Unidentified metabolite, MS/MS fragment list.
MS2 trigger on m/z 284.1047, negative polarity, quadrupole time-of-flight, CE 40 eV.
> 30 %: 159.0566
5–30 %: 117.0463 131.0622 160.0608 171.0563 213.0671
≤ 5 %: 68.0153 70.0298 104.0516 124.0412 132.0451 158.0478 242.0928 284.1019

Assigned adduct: [M-H]-. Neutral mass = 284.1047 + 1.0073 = 285.1120 Da.
Got 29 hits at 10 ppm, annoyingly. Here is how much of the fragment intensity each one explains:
C15H15N3O3 +2.2 ppm, 97%
C13H20NO4P -3.6 ppm, 100%
C11H19F3NO2P +5.0 ppm, 98%
C9H16N7O2P +5.8 ppm, 100%
C8H12FN9O2 +7.6 ppm, 100%
Coverage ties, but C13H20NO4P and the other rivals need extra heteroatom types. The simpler C15H15N3O3 is right (+2.2 ppm; RDBE 10).
Assign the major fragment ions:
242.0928 C13H12N3O2-, loss of C2H2O
213.0671 C12H9N2O2-, loss of C3H5NO
171.0563 C10H7N2O-, loss of C5H7NO2
159.0566 C9H7N2O-, loss of C6H7NO2
132.0451 C8H6NO-, loss of C7H8N2O2
131.0622 C8H7N2-, loss of C7H7NO3
70.0298 C3H4NO-, loss of C12H10N2O2
Bond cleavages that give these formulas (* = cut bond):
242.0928 *CC(CN*)C(=O)Nc1cccc(-c2ncco2)c1
159.0566 *Nc1cccc(-c2ncco2)c1
70.0298 *c1ncco1
This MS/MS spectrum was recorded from O=C1CCC(C(=O)Nc2cccc(-c3ncco3)c2)CN1, which has the formula C15H15N3O3.
